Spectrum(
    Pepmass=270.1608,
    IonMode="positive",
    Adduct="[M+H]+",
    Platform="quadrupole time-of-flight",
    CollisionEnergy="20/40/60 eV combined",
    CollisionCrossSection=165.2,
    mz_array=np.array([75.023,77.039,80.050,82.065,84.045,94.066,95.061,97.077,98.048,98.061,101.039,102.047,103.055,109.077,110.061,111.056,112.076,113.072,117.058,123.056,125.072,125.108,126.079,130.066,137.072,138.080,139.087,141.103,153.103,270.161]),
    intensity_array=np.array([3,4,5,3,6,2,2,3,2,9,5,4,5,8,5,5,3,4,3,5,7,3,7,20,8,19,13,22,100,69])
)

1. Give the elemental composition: C16H19N3O
2. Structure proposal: c1cc(C#C)cc(NCc2c(CC)nn(C)c2OC)c1
